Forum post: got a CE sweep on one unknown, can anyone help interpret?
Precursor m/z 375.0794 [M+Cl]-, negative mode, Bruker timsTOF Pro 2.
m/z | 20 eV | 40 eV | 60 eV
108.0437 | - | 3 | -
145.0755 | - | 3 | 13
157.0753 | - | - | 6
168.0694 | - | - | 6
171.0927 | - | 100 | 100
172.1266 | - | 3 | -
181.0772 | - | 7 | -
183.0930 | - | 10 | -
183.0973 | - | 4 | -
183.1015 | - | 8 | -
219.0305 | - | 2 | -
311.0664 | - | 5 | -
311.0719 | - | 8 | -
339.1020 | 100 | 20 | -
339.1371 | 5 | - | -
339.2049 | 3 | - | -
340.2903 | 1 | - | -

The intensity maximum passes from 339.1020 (C18H16ClN4O-) at low energy to 171.0927 (C11H11N2-) at high energy.
MS2 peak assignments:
339.1020 C18H16ClN4O-, 183.0930 C12H11N2-, 171.0927 C11H11N2-, 145.0755 C9H9N2-
Suggest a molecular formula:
C18H17ClN4O
Candidate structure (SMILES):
Cc1ccc2[nH]c(C3CCCN3C(=O)c3ccc(Cl)cn3)nc2c1
Name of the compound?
2-[1-(5-chloropyridine-2-carbonyl)pyrrolidin-2-yl]-5-methyl-1H-1,3-benzodiazole
